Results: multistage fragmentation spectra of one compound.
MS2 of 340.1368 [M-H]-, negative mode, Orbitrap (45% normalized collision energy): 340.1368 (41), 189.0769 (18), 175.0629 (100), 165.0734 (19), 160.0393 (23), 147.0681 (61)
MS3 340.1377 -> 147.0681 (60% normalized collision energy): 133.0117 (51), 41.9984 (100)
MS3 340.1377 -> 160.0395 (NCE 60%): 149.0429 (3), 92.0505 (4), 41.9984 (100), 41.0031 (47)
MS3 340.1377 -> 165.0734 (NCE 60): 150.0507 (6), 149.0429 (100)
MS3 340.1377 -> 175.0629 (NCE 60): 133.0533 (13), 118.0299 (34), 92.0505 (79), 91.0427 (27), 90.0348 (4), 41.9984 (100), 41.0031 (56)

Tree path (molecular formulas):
C20H22NO2S- -(C11H13OS)-> C9H9NO-
C20H22NO2S- -(C11H16S)-> C9H6NO2-
C20H22NO2S- -(C10H9NO2)-> C10H13S-
C20H22NO2S- -(C10H13S)-> C10H9NO2-
Q: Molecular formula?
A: C20H23NO2S
Q: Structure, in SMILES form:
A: CC(=O)Nc1ccc(C(=O)CSc2ccc(C(C)(C)C)cc2)cc1
